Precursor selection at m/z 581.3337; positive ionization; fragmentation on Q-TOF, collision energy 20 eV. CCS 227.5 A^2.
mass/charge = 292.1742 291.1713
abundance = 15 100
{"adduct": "[2M+H]+", "formula": "C16H22N2O3", "fragments": "291.1713 C16H23N2O3+"}
